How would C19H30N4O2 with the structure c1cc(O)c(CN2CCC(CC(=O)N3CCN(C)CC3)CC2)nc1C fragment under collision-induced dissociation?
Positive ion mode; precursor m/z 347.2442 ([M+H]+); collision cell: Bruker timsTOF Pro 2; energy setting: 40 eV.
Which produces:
High (> 30 %): 101.1076 [C5H13N2+] 122.0605 [C7H8NO+] 126.0917 [C7H12NO+]
Mid (5–30 %): 82.0653 [C5H8N+] 94.0652 [C6H8N+] 209.1654 [C12H21N2O+] 226.1914 [C12H24N3O+]
Low (≤ 5 %): 83.0489 [C5H7O+] 96.0807 [C6H10N+] 140.1072 [C8H14NO+]
